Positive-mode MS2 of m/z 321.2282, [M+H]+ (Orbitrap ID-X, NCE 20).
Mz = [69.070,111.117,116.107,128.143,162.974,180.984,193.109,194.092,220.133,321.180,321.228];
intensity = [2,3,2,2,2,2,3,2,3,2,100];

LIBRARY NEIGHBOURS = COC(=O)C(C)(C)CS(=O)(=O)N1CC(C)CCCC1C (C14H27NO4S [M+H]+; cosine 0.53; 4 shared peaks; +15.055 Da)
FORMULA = C17H28N4O2
FRAGMENTS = 193.109 C9H13N4O+, 111.117 C8H15+
SMILES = O=C(Cc1nc(C2CCOCC2)n[nH]1)NCCCC1CCCC1
NAME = N-(3-cyclopentylpropyl)-2-[5-(oxan-4-yl)-4H-1,2,4-triazol-3-yl]acetamide
